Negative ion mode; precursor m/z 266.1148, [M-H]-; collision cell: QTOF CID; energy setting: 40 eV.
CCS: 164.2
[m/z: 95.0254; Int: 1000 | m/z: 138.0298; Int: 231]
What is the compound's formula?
C12H17N3O4
SMILES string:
O=c1ccc(C(=O)NCC(CC)(CC)C(=O)O)n[nH]1
Compound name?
2-ethyl-2-{[(6-oxo-1,6-dihydropyridazin-3-yl)formamido]methyl}butanoic acid
